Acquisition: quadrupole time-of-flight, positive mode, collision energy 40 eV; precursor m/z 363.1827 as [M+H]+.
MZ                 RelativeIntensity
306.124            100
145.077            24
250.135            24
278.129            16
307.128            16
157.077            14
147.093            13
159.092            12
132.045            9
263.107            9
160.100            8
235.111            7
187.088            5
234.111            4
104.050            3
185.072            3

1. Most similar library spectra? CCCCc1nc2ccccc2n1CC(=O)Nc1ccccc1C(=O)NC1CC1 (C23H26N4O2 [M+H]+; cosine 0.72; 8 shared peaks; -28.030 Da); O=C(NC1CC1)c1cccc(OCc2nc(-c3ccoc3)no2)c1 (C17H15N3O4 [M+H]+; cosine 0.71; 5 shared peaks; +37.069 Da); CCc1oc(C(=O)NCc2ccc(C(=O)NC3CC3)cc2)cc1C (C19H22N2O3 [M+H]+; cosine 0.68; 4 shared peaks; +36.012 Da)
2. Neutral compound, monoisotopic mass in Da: 362.1743
3. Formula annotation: C21H22N4O2
4. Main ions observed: 306.124 C18H16N3O2+; 278.129 C17H16N3O+; 250.135 C16H16N3+; 157.077 C10H9N2+; 145.077 C9H9N2+
5. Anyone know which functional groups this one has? amide, benzene ring, imidazole
6. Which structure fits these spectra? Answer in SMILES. c1(CC)nc2ccccc2n1CC(=O)Nc1cccc(C(=O)NC2CC2)c1
